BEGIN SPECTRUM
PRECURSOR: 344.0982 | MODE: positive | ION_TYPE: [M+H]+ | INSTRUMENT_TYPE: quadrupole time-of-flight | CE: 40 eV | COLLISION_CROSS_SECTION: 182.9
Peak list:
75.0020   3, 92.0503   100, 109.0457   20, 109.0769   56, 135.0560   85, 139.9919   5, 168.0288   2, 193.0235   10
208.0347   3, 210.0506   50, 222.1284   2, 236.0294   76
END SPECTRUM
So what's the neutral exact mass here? 343.0903
Which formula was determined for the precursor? C16H15FN5OS+
Which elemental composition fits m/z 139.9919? C4H2N3OS+
Assign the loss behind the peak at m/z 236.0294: C6H8N2
What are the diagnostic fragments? 109.0457 = fluorobenzyl
Which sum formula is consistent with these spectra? C16H14FN5OS
Calc. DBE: 12
SMILES: N(Cc1ccccn1)C(=O)Nc1nnc(Cc2cccc(F)c2)s1
